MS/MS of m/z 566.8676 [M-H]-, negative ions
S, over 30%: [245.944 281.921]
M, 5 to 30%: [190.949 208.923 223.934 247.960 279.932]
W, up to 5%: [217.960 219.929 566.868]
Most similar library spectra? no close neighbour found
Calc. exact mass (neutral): 567.8747
Determine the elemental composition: C16H16Cl4N2O4S4
Q: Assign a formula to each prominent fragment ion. 281.921 C8H6Cl2NO2S2-, 279.932 C8H7ClNO2S3-, 247.960 C8H7ClNO2S2-, 245.944 C8H5ClNO2S2-
Into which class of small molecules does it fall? Benzenoids > Benzene and substituted derivatives > Benzenesulfonamides
Assigned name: KC7f2
Structure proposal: O=S(=O)(NCCSSCCNS(=O)(=O)c1cc(Cl)ccc1Cl)c1cc(Cl)ccc1Cl
Instrument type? Orbitrap ID-X
Energy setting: 20% (normalized)
